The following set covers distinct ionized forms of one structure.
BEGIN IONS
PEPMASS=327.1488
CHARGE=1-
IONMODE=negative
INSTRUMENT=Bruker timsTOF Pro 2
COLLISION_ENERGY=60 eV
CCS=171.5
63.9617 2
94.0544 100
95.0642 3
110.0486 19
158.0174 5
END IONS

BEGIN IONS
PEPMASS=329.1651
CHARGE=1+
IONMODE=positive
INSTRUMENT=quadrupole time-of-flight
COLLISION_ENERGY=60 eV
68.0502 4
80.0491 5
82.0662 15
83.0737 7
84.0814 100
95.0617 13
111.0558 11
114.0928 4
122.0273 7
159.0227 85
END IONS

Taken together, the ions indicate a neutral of 328.1561 from 327.1488 as [M-H]-; 328.1578 from 329.1651 as [M+H]+.
Question: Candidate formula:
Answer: C14H24N4O3S
Question: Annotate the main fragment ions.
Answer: from the [M-H]- precursor, 94.0544 C5H6N2-
Question: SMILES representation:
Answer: CCN(C)C(=O)C1CCCN(S(=O)(=O)c2c(C)n[nH]c2C)C1
